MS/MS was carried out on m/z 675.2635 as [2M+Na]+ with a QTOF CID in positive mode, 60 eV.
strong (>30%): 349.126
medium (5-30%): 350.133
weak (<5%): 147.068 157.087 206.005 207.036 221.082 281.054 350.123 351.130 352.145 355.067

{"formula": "C17H18N4O3", "smiles": "c12ccccc1[nH]cc2CC(=O)N1CCOC(c2nnc(C)o2)C1"}
